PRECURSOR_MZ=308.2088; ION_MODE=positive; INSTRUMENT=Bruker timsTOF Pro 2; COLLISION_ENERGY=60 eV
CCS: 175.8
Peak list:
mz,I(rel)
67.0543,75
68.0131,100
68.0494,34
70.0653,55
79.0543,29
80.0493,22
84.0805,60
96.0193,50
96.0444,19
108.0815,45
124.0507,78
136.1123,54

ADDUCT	[M+H]+
FORMULA	C15H25N5O2
SMILES	CCn1nncc1C(=O)NC1CCCC1N1CCC(OC)C1
